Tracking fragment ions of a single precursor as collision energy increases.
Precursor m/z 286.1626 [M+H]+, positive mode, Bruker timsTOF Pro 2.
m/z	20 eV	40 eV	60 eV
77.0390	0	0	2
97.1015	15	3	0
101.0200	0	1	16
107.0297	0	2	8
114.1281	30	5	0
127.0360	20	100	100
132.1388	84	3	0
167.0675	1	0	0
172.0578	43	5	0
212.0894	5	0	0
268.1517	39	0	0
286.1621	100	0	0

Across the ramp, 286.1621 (C15H22F2NO2+) is the base peak at the low end and 127.0360 (C7H5F2+) at the high end.
- What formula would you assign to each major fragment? 268.1517 C15H20F2NO+, 172.0578 C8H8F2NO+, 132.1388 C7H18NO+, 127.0360 C7H5F2+, 114.1281 C7H16N+, 97.1015 C7H13+
- Candidate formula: C15H21F2NO2
- Annotated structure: CC(C)(C)CC(CO)NC(=O)Cc1ccc(F)c(F)c1
